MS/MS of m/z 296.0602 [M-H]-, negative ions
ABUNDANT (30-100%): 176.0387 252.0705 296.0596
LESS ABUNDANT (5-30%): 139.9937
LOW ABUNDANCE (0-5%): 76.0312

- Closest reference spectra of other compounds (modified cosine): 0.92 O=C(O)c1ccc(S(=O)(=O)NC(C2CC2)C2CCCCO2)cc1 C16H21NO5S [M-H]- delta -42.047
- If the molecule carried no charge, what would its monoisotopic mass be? 297.0671
- Possible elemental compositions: C13H15NO5S (+1.3 ppm), C17H7N5O (+8.1 ppm), C12H16N3O2PS (-8.8 ppm), C10H17Cl2N3O3 (+9.4 ppm), C9H17ClN3O4P (+10.0 ppm); 46 CHNOPSFCl formulas within 10 ppm
- Formula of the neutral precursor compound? C13H15NO5S
- Main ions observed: 252.0705 C12H14NO3S-, 176.0387 C6H10NO3S-, 139.9937 C6H4O2S-
- Give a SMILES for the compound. O=C(O)c1ccc(S(=O)(=O)NC2CC3CCC2O3)cc1
- MS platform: Bruker timsTOF Pro 2
- Which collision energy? 20/40/60 eV combined
- Collision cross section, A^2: 192.0
